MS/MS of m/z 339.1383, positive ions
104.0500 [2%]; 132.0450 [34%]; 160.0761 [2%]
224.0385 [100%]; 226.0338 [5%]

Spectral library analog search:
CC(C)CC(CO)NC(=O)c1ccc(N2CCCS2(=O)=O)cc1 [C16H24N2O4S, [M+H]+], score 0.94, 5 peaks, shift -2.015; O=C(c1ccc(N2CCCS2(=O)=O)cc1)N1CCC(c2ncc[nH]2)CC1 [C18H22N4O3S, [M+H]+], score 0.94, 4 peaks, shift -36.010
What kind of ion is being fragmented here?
[M+H]+
Formulas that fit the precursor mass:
C8H22Cl2F2N8 (-0.7 ppm), C16H22N2O4S (+2.9 ppm), C11H22F4N2O3S (+6.8 ppm), C7H21F3N8S2 (+8.1 ppm); 67 CHNOPSFCl formulas within 10 ppm
Give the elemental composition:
C16H22N2O4S
Fragment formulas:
224.0385 C10H10NO3S+, 132.0450 C8H6NO+
Can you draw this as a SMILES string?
C1CCN(c2ccc(C(=O)N3CC(C)OC(C)C3)cc2)S1(=O)=O
Exam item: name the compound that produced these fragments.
2-[4-(2,6-dimethylmorpholine-4-carbonyl)phenyl]-1lambda6,2-thiazolidine-1,1-dione
MS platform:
Bruker timsTOF Pro 2
Which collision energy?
40 eV
CCS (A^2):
183.4
